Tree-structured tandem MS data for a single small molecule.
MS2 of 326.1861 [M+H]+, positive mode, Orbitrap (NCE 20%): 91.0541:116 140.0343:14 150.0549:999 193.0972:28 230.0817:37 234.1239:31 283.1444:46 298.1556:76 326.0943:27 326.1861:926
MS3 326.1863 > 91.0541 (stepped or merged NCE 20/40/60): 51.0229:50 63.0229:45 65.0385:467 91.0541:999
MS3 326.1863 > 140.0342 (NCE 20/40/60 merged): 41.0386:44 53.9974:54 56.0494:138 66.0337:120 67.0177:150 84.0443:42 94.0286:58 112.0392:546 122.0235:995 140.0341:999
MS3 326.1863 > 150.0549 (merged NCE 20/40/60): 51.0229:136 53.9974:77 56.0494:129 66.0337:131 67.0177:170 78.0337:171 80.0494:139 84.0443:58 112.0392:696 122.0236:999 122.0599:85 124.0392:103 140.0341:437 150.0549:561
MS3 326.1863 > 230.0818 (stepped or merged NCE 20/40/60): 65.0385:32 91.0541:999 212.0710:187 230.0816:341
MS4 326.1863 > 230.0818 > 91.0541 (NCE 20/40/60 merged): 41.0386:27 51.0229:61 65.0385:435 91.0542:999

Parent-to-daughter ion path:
C19H24N3O2+ -(C12H17N3O2)-> C7H7+
C19H24N3O2+ -(C11H16N2)-> C8H8NO2+
1. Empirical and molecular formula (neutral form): C19H23N3O2
2. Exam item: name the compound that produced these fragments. (4-benzylpiperazin-1-yl)-(2-ethoxypyridin-3-yl)methanone
3. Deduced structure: CCOc1ncccc1C(=O)N1CCN(Cc2ccccc2)CC1
